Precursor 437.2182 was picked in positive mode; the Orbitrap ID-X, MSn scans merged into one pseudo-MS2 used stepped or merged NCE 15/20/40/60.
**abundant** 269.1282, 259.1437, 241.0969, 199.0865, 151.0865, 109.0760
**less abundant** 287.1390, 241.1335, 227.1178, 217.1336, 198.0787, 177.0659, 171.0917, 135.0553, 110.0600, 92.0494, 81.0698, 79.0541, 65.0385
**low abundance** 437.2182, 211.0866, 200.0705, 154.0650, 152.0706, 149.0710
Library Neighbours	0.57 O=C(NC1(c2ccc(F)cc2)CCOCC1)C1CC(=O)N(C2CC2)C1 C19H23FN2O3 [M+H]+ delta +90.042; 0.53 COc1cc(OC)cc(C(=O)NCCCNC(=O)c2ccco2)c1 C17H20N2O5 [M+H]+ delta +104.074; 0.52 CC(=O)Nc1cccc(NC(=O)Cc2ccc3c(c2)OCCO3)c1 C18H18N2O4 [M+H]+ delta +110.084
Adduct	[M+H]+
Candidate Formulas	C24H28N4O4 (-0.3 ppm), C18H29N8O3P (+2.1 ppm), C17H34ClN6O3P (-2.1 ppm); 68 CHNOPSFCl formulas within 5 ppm
Formula	C24H28N4O4
Fragments	269.1282 C16H17N2O2+, 259.1437 C15H19N2O2+, 241.0969 C14H13N2O2+, 199.0865 C12H11N2O+, 109.0760 C6H9N2+
Smiles	CC(=O)Nc1cccc(NC(=O)C2CCC(C(=O)Nc3cccc(NC(C)=O)c3)CC2)c1
